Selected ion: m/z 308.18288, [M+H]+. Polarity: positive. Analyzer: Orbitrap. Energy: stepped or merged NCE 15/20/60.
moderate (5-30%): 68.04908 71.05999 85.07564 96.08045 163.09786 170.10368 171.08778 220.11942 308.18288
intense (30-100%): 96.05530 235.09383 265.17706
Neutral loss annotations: CHNO (isocyanic acid) to 265.17706; C4H11N (diethylamine) to 235.09383
Which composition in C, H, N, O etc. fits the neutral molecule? C13H21N7O2
What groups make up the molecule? amide, methoxy, aniline nitrogen, nitrile
Resolved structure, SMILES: CCN(CC)C(=O)CN(C#N)c1nc(OC)nc(N(C)C)n1
